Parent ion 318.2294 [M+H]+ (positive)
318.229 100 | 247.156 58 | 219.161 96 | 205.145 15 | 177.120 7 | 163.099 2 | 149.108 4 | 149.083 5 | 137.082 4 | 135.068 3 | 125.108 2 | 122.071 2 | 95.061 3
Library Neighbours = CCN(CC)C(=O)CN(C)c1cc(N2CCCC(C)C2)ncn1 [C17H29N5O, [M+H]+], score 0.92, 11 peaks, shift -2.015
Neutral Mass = 317.2216
Formula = C17H27N5O
Fragments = 247.156 C13H19N4O+; 219.161 C12H19N4+; 205.145 C11H17N4+
Neutral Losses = C4H9N (pyrrolidine) to 247.156
Smiles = CC1CCCN(c2cc(N(C)CC(=O)N3CCCC3)ncn2)C1
Instrument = Bruker timsTOF Pro 2
Collision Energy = 20/40/60 eV combined
Ccs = 184.5
